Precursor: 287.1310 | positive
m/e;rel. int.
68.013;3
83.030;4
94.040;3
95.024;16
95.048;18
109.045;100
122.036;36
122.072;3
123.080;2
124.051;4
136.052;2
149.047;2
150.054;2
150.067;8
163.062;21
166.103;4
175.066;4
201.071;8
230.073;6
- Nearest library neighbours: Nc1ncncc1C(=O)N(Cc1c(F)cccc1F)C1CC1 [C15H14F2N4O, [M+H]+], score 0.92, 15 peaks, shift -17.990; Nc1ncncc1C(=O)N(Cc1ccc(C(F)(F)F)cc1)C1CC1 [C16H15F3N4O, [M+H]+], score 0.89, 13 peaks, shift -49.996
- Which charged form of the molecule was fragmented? [M+H]+
- Neutral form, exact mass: 286.1230
- Formula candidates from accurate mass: C15H15FN4O (+2.6 ppm), C13H20FN2O2P (-3.2 ppm), C18H14N4 (+6.6 ppm), C10H21F2N2O3P (-7.2 ppm), C10H24ClN2O3P (+8.4 ppm); 31 CHNOPSFCl formulas within 10 ppm
- Give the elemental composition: C15H15FN4O
- Annotated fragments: 163.062 C7H7N4O+, 122.036 C5H4N3O+, 109.045 C7H6F+
- In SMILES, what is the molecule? N(Cc1cccc(F)c1)(C(=O)c1cncnc1N)C1CC1
- MS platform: Bruker timsTOF Pro 2
- CE: 40 eV
- CCS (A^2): 167.4
